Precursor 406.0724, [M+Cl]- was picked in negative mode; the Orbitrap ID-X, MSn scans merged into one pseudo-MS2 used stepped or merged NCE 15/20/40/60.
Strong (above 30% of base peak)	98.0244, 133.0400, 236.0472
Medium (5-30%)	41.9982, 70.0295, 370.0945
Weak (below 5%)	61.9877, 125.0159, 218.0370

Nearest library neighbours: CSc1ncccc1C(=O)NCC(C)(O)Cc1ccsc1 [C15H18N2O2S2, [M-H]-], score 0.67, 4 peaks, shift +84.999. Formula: C19H18ClN3O3. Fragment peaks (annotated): 98.0244 C4H4NO2-, 70.0295 C3H4NO-, 41.9982 CNO-. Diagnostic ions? 41.9982 = cyanate. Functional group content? amide, benzene ring, aryl chloride. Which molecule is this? N-(1,2-BENZOXAZOL-3-YL)-N'-[2-(4-CHLOROPHENYL)ETHYL]BUTANEDIAMIDE. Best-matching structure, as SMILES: c1cc(CCNC(=O)CCC(=O)Nc2noc3ccccc23)ccc1Cl.
